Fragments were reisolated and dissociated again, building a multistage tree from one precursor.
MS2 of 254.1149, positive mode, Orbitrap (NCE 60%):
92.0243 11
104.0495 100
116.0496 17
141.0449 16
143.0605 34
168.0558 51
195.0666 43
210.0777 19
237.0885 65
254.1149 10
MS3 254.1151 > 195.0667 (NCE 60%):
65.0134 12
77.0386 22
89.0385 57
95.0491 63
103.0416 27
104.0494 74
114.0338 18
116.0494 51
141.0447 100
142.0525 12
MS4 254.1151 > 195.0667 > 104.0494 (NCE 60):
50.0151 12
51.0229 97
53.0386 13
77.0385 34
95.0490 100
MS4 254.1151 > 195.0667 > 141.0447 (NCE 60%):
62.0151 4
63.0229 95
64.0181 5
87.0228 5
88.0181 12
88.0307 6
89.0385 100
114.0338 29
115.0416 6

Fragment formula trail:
C12H12N7+ -(CH5N3)-> C11H7N4+ -(C2H2N2)-> C9H5N2+
Question: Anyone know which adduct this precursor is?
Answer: [M+H]+
Question: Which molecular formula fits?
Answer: C12H11N7
Question: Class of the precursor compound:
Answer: Organoheterocyclic compounds / Pteridines and derivatives
Question: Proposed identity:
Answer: triamterene
Question: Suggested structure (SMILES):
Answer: Nc1nc(N)c2nc(-c3ccccc3)c(N)nc2n1
